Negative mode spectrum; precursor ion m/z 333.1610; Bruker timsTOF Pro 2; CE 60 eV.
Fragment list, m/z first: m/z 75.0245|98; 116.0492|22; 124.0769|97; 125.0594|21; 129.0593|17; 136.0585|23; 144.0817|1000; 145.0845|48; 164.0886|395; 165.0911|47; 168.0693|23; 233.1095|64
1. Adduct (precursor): [M-H]-
2. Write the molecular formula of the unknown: C18H23FN2O3
3. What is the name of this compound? 4-[3-fluoro-4-(pyrrolidin-1-yl)benzamido]cyclohexane-1-carboxylic acid
4. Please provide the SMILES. O=C(NC1CCC(C(=O)O)CC1)c1ccc(N2CCCC2)c(F)c1
